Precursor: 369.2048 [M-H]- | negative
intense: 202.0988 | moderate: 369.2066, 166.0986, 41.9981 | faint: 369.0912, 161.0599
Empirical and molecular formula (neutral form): C19H26N6O2
Peak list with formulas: 202.0988 C11H12N3O-; 166.0986 C8H12N3O-; 41.9981 CNO-
Telltale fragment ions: 41.9981 = cyanate
Predicted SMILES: Cc1nn(C)c(C)c1CC(=O)NC1CC(=O)N(C2CC2)C1c1ccnn1C
MS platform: Orbitrap ID-X
Which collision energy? 30% (normalized)
